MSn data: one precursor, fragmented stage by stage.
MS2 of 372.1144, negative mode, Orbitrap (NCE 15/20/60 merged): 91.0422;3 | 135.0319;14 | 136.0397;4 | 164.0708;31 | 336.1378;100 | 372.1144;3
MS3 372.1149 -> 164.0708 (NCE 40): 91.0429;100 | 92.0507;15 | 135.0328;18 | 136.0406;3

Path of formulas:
C16H23ClN3O3S- -(C7H13ClN2OS)-> C9H10NO2-
Note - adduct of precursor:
[M+Cl]-
What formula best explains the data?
C16H23N3O3S
Q: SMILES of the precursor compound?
CCOC(=O)c1ccc(NC(=S)NCCN2CCOCC2)cc1
